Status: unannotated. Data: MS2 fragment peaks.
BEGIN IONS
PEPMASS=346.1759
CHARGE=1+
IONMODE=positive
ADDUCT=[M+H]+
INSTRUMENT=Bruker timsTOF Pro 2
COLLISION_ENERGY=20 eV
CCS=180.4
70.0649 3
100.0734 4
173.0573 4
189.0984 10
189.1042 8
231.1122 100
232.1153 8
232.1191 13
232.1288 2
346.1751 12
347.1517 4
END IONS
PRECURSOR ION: C18H24N3O4+
DIAGNOSTIC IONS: 70.0649 = pyrrolinium (proline/pyrrolidine immonium)
FORMULA: C18H23N3O4
GROUPS: carboxylic acid; amide; benzene ring; pyrrolidine; imidazole
SMILES: CCCn1c(=O)n(CCC(=O)N2CCCC2C(=O)O)c2ccccc21
